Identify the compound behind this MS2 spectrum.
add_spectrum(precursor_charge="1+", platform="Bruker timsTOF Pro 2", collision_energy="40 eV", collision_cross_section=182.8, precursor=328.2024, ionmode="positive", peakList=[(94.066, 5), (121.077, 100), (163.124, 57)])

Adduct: [M+H]+
Precursor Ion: C19H26N3O2+
Formula: C19H25N3O2
Smiles: COc1ccc(CC(=O)NC2CCCc3cn(C(C)C)nc32)cc1
